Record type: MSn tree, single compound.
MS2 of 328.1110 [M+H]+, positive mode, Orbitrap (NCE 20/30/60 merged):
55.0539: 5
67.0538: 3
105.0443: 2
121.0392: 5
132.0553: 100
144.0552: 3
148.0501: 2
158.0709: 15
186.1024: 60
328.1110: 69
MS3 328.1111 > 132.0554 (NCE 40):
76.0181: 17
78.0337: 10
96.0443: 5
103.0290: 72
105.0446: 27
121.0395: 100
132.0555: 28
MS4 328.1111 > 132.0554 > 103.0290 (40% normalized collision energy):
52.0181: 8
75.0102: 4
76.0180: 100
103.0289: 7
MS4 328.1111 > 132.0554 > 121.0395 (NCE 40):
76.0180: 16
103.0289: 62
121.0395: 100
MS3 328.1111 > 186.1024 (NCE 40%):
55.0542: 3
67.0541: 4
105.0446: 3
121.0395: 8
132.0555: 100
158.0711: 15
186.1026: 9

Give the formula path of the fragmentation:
C17H18N3O2S+ -(C10H12O2S)-> C7H6N3+ -(CH3N)-> C6H3N2+
C17H18N3O2S+ -(C6H6O2S)-> C11H12N3+
FORMULA: C17H17N3O2S
SMILES: N#Cc1cccc(N2CCC(S(=O)(=O)c3ccccc3)CC2)n1
